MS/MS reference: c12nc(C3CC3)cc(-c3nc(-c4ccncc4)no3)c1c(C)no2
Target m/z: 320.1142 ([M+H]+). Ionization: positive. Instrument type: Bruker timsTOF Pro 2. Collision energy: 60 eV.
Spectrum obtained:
78.035, 6; 79.042, 22; 105.045, 38; 120.056, 3; 121.040, 100; 129.045, 4
CCS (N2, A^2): 186.2
